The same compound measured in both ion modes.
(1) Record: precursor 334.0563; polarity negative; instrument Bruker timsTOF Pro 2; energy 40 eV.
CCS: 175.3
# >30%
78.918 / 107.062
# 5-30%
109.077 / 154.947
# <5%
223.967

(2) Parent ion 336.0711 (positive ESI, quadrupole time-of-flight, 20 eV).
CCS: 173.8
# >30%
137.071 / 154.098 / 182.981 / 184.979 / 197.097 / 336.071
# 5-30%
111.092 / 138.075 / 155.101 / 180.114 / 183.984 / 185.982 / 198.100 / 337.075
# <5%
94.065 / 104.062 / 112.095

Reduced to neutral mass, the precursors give 335.0636 from 334.0563 as [M-H]-, 335.0638 from 336.0711 as [M+H]+.
Give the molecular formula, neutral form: C15H18BrN3O
Annotated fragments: from the [M-H]- precursor, 109.077 C6H9N2-, 107.062 C6H7N2-, 78.918 Br-
Structure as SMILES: CC(NC(=O)N1CCC(C#N)CC1)c1ccc(Br)cc1
Common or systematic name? N-[1-(4-bromophenyl)ethyl]-4-cyanopiperidine-1-carboxamide
